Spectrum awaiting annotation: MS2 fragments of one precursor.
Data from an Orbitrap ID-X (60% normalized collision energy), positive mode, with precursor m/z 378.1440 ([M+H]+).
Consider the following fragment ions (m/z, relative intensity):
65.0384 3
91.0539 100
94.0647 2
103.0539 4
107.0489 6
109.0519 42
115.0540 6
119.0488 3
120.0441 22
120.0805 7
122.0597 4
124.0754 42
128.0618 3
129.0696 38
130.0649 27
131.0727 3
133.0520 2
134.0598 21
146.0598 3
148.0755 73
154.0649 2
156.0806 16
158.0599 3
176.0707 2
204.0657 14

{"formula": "C21H19N3O4", "smiles": "CN1C(=O)C(NC(=O)c2cc(Cc3ccccc3)on2)COc2ccccc21"}
